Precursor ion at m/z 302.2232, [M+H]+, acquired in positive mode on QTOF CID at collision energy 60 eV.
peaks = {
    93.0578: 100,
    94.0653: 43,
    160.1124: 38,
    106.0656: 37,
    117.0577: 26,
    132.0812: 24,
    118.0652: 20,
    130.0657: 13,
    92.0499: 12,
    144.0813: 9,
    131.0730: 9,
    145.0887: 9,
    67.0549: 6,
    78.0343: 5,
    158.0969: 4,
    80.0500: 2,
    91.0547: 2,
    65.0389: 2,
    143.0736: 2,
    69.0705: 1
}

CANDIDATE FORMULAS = C18H27N3O (+1.7 ppm), C15H28FN3O2 (-2.1 ppm), C16H32NO2P (-3.8 ppm), C15H31N3OS (-9.5 ppm); 8 CHNOPSFCl formulas within 10 ppm
FORMULA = C18H27N3O
SMILES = CN(CC1CCC1)C(=O)NC(c1ccccn1)C1CCCC1
